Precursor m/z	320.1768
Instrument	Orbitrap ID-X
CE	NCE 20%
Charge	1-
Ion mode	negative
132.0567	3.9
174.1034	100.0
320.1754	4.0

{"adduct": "[M-H]-", "neutral_mass": "321.1841", "candidate_formulas": "C20H23N3O (-0.1 ppm), C12H24F5N3O (+0.4 ppm), C12H25ClFN7 (-1.0 ppm), C10H21F2N9O (+1.1 ppm); 8 CHNOPSFCl formulas within 5 ppm", "formula": "C20H23N3O", "precursor_ion": "C20H22N3O-", "fragments": "174.1034 C10H12N3-, 132.0567 C7H6N3-", "smiles": "CCCn1c(NCc2cccc(CC=C)c2O)nc2ccccc21"}
